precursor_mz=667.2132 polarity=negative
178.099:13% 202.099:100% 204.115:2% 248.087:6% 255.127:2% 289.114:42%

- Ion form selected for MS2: [2M-H]-
- Exact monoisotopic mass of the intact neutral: 334.1100
- Formula: C15H18N4O3S
- Major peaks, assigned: 289.114 C14H17N4OS-, 178.099 C9H12N3O-
- Top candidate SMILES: C(CNC(=O)c1ccnn1C1CCCC1)c1nc(C(=O)O)cs1
- Instrument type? Bruker timsTOF Pro 2
- Energy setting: 60 eV
- CCS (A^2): 255.8
